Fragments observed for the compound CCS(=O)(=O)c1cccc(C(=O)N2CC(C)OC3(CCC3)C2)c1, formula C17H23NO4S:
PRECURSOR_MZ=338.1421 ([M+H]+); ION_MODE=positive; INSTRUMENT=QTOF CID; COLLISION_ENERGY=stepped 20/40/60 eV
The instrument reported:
+++ [above 30% of base peak]: 197.027 [C9H9O3S+] 338.142 [C17H24NO4S+]. ++ [5-30%]: 104.027 [C7H4O+] 113.006 [C5H5OS+] 122.991 [C6H3OS+] 123.999 [C6H4OS+] 124.113 [C8H14N+] 141.001 [C6H5O2S+] 168.996 [C7H5O3S+] 169.033 [C8H9O2S+] 199.025 255.068 [C12H15O4S+] 320.132 [C17H22NO3S+]. + [below 5%]: 76.031 [C6H4+] 77.039 [C6H5+] 91.055 [C7H7+] 92.026 [C6H4O+] 94.996 [C5H3S+] 254.084 [C12H16NO3S+] 272.095 [C12H18NO4S+].
